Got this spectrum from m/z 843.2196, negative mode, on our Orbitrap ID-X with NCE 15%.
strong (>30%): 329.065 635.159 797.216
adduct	[M+HCOO]-
formula	C35H42O21
class	Flavonoids / Flavonoid glycosides
smiles	CC(=O)OCC1OC(Oc2c(-c3ccc(O)cc3)oc3cc(OC4OC(CO)C(O)C(O)C4O)cc(O)c3c2=O)C(OC2OC(C)C(O)C(O)C2O)C(O)C1O
